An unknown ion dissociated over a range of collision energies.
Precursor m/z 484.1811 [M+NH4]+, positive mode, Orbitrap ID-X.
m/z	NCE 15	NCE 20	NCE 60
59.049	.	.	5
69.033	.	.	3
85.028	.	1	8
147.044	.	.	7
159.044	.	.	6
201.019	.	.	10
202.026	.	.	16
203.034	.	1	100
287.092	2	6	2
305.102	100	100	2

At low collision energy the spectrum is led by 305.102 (C16H17O6+); at high energy, 203.034 (C11H7O4+) takes over.
Q: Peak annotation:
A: 305.102 C16H17O6+, 203.034 C11H7O4+, 202.026 C11H6O4+
Q: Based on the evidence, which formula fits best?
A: C22H26O11
Q: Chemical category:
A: Phenylpropanoids and polyketides > Coumarins and derivatives > Furanocoumarins
Q: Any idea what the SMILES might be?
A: OC(COc1c2ccoc2cc2oc(=O)ccc12)C(C)(C)OC1OC(CO)C(O)C(O)C1O
